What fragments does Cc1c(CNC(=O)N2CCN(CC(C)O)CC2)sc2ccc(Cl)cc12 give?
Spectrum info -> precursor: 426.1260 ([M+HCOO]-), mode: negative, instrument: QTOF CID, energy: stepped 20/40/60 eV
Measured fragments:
180.9885:52[C9H6ClS-] 186.1232:3[C8H16N3O2-] 235.9945:5[C11H7ClNOS-] 380.1200:100[C18H23ClN3O2S-]
